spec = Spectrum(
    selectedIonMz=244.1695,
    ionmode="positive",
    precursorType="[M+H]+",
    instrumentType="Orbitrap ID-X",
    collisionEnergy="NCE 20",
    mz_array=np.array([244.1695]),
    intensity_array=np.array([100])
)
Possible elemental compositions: C16H21NO (-0.4 ppm), C6H19F2N7O (+1.3 ppm), C11H21F4N (+5.0 ppm)
Write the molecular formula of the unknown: C16H21NO
What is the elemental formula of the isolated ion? C16H22NO+
